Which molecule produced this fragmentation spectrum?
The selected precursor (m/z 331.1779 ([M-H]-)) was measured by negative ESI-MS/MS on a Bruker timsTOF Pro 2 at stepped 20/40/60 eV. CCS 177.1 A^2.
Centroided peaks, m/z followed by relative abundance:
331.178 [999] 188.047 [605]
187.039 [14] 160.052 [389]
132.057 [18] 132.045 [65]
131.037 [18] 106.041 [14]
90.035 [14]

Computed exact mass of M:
332.1848
Elemental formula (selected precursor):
C17H23N4O3-
Note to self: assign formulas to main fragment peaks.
188.047 C9H6N3O2-; 160.052 C8H6N3O-
What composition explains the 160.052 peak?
C8H6N3O-
What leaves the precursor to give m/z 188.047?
C8H17NO
Write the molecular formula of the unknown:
C17H24N4O3
Index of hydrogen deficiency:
8
Substructure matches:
amide; morpholine; pyrazole; pyrimidine
Structure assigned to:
5-methyl-6-{2-[3-(2-methylpropyl)morpholin-4-yl]-2-oxoethyl}-4H,7H-pyrazolo[1,5-a]pyrimidin-7-one
Top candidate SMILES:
Cc1[nH]c2ccnn2c(=O)c1CC(=O)N1CCOCC1CC(C)C
